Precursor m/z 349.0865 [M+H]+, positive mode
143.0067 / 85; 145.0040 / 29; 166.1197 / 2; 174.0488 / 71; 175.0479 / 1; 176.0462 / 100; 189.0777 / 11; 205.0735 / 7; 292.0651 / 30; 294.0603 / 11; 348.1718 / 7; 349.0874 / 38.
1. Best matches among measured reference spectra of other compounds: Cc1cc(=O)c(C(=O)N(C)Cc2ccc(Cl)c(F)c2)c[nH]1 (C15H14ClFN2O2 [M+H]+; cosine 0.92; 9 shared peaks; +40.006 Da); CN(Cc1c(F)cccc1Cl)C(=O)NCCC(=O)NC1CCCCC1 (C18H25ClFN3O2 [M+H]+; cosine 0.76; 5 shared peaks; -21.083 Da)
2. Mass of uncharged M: 348.0789
3. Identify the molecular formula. C16H14ClFN4O2
4. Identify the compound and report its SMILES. CN(Cc1ccc(Cl)c(F)c1)C(=O)c1cnc2c(cnn2C)c1O
5. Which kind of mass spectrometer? Bruker timsTOF Pro 2
6. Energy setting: 20 eV
7. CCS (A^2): 180.6
